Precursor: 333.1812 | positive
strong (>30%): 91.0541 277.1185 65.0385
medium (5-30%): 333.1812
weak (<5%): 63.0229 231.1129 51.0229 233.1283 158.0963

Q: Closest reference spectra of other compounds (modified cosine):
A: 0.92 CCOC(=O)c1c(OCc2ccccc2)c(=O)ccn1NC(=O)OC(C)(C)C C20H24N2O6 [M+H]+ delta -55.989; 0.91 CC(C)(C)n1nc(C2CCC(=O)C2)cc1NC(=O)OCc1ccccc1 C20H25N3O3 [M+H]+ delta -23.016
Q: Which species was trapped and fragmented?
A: [M+H]+
Q: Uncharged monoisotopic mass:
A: 332.1736
Q: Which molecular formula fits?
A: C18H24N2O4
Q: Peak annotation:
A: 277.1185 C14H17N2O4+; 231.1129 C13H15N2O2+; 91.0541 C7H7+; 65.0385 C5H5+; 63.0229 C5H3+; 51.0229 C4H3+
Q: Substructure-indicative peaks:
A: 91.0541 = benzyl/tropylium
Q: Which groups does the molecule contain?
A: carboxylic acid, tertiary amine, carbamate, benzene ring, piperazine, pyrrolidine
Q: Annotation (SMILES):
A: CC(C)(C)OC(=O)N1CC2CC1C(C(=O)O)N2Cc1ccccc1
Q: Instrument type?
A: Orbitrap ID-X, MSn scans merged into one pseudo-MS2
Q: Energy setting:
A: stepped or merged NCE 20/30/40/60
